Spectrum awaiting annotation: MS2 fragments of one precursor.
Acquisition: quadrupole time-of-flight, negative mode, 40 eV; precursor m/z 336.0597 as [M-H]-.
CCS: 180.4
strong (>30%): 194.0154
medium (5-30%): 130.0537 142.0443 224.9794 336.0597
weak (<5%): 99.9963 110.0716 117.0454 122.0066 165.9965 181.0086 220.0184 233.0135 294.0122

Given [M-H]-, one obtains M = 336.0597 + 1.0073 = 337.0670 Da.
Searched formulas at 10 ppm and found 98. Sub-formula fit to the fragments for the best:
C13H15N5O2S2 +0.8 ppm, 100%
C11H17FN3O4PS +2.5 ppm, 100%
C8H16ClN9S2 +3.3 ppm, 100%
In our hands C13H15N5O2S2 and C8H16ClN9S2 covered the product ions equally; we went with C13H15N5O2S2 (+0.8 ppm, RDBE 9).
Product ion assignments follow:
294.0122 C10H8N5O2S2-, loss of propene (C3H6)
224.9794 C8H5N2O2S2-, loss of C5H9N3
142.0443 C5H8N3S-, loss of C8H6N2O2S
130.0537 C8H6N2-, loss of C5H8N3O2S2
So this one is 3-({[4-(propan-2-yl)-4H-1,2,4-triazol-3-yl]sulfanyl}methyl)-2H-1lambda6,2,4-benzothiadiazine-1,1-dione, C13H15N5O2S2, with SMILES CC(C)n1cnnc1SCC1=Nc2ccccc2S(=O)(=O)N1.
